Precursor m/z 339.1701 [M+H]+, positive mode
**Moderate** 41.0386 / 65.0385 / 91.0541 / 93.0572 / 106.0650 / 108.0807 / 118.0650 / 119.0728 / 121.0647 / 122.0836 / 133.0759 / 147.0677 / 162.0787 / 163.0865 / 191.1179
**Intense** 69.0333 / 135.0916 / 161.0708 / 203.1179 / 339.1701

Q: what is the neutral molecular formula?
C20H22N2O3
Molecular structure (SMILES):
Cc1ccc(NC(=O)COc2ccccc2C)cc1NC(=O)C1CC1
Instrument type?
Orbitrap ID-X, MSn scans merged into one pseudo-MS2
Energy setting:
merged NCE 20/30/40/60
